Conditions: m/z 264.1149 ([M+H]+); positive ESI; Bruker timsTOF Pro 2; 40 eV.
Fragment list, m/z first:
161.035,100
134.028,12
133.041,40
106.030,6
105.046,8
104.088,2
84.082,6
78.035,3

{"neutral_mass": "263.1070", "precursor_ion": "C13H15FN3O2+", "formula": "C13H14FN3O2", "rdbe": "8", "smiles": "CC1(F)CCN(C(=O)c2cc(-c3ccoc3)n[nH]2)C1"}
